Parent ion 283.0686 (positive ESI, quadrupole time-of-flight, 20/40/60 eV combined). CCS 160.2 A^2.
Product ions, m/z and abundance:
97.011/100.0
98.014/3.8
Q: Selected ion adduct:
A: [M+H]+
Q: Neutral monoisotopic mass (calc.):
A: 282.0609
Q: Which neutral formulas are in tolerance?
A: C10H13ClF6 (+1.2 ppm), C11H14N4OS2 (+1.5 ppm), C16H11FN2S (-4.9 ppm), C13H12F2N2OS (-8.9 ppm); 47 CHNOPSFCl formulas within 10 ppm
Q: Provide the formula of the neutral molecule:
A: C11H14N4OS2
Q: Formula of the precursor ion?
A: C11H15N4OS2+
Q: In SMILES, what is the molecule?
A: c1csc(Cn2nnnc2SCC2CCCO2)c1
Q: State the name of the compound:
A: 5-{[(oxolan-2-yl)methyl]sulfanyl}-1-[(thiophen-2-yl)methyl]-1H-1,2,3,4-tetrazole
